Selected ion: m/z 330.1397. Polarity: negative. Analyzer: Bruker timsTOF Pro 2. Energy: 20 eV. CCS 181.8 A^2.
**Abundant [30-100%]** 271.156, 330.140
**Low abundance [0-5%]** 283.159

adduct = [M-H]-
candidate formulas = C16H21N5OS (+0.9 ppm), C13H19F6N3 (-4.0 ppm), C10H26ClN5O3S (+7.5 ppm); 41 CHNOPSFCl formulas within 10 ppm
formula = C16H21N5OS
precursor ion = C16H20N5OS-
name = 2-{2-[3-(dimethylamino)phenyl]pyrrolidin-1-yl}-N-(1,3,4-thiadiazol-2-yl)acetamide
smiles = CN(C)c1cccc(C2CCCN2CC(=O)Nc2nncs2)c1
